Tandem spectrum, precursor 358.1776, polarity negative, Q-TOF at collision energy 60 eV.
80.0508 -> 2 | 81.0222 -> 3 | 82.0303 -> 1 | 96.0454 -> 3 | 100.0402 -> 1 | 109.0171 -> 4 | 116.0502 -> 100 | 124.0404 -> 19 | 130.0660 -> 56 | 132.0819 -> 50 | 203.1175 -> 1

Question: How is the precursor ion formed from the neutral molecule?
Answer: [M-H]-
Question: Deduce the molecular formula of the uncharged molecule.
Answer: C19H25N3O4
Question: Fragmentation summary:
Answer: 132.0819 C9H10N-; 130.0660 C9H8N-; 124.0404 C6H6NO2-; 116.0502 C8H6N-; 109.0171 C5H3NO2-; 96.0454 C5H6NO-
Question: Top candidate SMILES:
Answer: CC(=O)N1CC(O)CC1C(=O)NC(C)C(=O)N1c2ccccc2CC1C
